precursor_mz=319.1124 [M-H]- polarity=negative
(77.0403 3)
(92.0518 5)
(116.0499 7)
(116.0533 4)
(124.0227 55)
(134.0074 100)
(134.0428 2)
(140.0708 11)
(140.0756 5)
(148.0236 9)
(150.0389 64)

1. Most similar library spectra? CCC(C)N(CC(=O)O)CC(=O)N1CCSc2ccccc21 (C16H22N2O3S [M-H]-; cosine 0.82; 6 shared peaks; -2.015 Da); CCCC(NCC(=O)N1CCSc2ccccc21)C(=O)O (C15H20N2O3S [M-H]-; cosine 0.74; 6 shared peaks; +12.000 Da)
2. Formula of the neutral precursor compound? C16H20N2O3S
3. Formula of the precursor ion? C16H19N2O3S-
4. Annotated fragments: 150.0389 C8H8NS-, 148.0236 C8H6NS-, 140.0708 C7H10NO2-, 134.0074 C7H4NS-, 124.0227 C6H6NS-
5. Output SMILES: O=C(O)C1CCCN(CC(=O)N2CCSc3ccccc32)C1
6. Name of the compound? 1-[2-(3,4-dihydro-2H-1,4-benzothiazin-4-yl)-2-oxoethyl]piperidine-3-carboxylic acid
7. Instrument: Bruker timsTOF Pro 2
8. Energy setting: 60 eV
9. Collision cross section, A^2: 173.9
